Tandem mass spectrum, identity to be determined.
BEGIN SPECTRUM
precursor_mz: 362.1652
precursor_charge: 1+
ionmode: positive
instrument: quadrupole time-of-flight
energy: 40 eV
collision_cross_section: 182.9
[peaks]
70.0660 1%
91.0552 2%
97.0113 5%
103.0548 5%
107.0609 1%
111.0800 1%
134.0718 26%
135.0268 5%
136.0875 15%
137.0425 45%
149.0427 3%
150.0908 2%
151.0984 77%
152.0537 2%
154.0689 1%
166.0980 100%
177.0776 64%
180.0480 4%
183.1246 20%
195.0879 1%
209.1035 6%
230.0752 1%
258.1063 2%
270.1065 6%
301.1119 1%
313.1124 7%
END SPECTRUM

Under [M+H]+, neutral M equals 362.1652 - 1.0073 = 361.1579 Da.
Candidate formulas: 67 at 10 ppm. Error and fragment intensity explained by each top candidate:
C14H24FN5O3S -1.3 ppm, 96%
C17H23N5O2S +1.9 ppm, 100%
C12H18F3N9O -2.0 ppm, 80%
C12H24ClN9S +4.2 ppm, 91%
C14H21F2N5O4 +4.9 ppm, 83%
Going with C17H23N5O2S here - most fragments fit it, +1.9 ppm off, RDBE 9.
Interpretation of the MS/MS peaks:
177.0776 C8H9N4O+, loss of C9H15NOS
166.0980 C8H12N3O+, loss of C9H12N2OS
151.0984 C7H11N4+, loss of C10H13NO2S
137.0425 C8H9S+, loss of C9H15N5O2
134.0718 C7H8N3+, loss of C10H16N2O2S
The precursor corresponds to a C17H23N5O2S species with structure c1ccc(C2CCCN2C(=O)NC2CCCn3nc(COC)nc32)s1.
